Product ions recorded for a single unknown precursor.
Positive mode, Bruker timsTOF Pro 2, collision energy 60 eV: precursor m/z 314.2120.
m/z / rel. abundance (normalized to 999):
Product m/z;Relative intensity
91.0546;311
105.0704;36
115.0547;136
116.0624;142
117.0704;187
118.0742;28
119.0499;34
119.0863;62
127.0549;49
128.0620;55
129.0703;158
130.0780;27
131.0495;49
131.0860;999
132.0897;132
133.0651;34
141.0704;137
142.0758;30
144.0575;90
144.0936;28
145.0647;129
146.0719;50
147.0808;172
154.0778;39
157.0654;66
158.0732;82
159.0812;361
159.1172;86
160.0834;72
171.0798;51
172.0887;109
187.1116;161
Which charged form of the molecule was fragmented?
[M+H]+
Assign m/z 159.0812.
C11H11O+
Write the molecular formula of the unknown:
C20H27NO2
Degrees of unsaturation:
8
Elucidated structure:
c1c2c(cc3c1OCCCC3NC1CC3OCCCC13)CCC2
Common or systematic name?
N-{2H,3H,4H,5H,7H,8H,9H-indeno[5,6-b]oxepin-5-yl}-2-oxabicyclo[4.2.0]octan-7-amine
